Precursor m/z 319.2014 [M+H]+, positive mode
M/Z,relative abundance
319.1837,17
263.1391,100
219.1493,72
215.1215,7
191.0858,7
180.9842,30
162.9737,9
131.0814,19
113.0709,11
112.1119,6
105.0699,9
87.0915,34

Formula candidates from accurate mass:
C16H28F2N2S (0.0 ppm), C18H26N2O3 (-0.7 ppm), C11H26N8OS (-2.8 ppm), C11H23FN8O2 (+4.2 ppm); 10 CHNOPSFCl formulas within 5 ppm
State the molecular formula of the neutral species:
C18H26N2O3
Major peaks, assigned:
263.1391 C14H19N2O3+; 219.1493 C13H19N2O+; 131.0814 C5H11N2O2+; 113.0709 C5H9N2O+; 87.0915 C4H11N2+
Which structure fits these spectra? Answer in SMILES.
Cc1ccccc1CC(=O)N1CCN(C(=O)OC(C)(C)C)CC1
Which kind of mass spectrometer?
Orbitrap ID-X
Collision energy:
20% (normalized)
